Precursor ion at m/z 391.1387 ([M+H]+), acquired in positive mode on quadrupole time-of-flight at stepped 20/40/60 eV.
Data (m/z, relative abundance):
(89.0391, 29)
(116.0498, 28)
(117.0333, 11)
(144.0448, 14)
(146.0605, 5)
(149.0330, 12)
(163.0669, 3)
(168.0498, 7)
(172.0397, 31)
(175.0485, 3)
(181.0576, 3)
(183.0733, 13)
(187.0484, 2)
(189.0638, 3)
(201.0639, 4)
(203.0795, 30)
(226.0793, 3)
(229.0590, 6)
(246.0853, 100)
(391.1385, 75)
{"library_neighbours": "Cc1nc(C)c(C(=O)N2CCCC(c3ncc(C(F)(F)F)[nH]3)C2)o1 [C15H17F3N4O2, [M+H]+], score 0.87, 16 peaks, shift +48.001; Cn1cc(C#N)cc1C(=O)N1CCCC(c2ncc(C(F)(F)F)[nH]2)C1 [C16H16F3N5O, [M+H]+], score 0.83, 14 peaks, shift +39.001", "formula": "C19H17F3N4O2", "rdbe": "12", "name": "1-(4-phenyl-1,3-oxazole-5-carbonyl)-3-[5-(trifluoromethyl)-1H-imidazol-2-yl]piperidine", "smiles": "O=C(c1ocnc1-c1ccccc1)N1CCCC(c2ncc(C(F)(F)F)[nH]2)C1"}
